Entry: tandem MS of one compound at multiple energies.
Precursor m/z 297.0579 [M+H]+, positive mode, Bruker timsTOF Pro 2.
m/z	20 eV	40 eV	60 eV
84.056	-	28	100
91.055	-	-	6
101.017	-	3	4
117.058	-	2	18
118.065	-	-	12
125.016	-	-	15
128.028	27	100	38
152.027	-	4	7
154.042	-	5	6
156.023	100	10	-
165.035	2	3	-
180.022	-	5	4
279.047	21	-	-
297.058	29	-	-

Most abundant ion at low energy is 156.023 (C5H6N3OS+); at high energy it is 84.056 (C3H6N3+).
Assign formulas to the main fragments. 279.047 C12H12ClN4S+, 156.023 C5H6N3OS+, 128.028 C4H6N3S+, 125.016 C7H6Cl+, 118.065 C8H8N+, 117.058 C8H7N+, 84.056 C3H6N3+. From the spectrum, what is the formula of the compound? C12H13ClN4OS. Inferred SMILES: Cc1ccc(Cl)cc1NC(=O)CSc1ncnn1C.
